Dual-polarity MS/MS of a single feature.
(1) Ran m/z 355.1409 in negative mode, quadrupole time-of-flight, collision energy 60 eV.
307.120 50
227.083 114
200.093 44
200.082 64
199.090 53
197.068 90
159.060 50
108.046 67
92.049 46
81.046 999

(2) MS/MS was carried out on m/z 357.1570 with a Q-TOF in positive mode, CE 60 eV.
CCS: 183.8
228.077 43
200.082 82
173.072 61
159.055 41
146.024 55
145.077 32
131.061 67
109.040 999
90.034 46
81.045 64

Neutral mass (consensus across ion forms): 356.1482 from 355.1409 as [M-H]-, 356.1497 from 357.1570 as [M+H]+
formula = C18H20N4O4
fragments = from the [M-H]- precursor, 307.120 C17H15N4O2-, 227.083 C13H11N2O2-, 200.082 C11H10N3O-, 108.046 C6H6NO-, 81.046 C4H5N2-
smiles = Cn1cncc1C(=O)Nc1cccc(C(=O)N2CCCCC2C(=O)O)c1
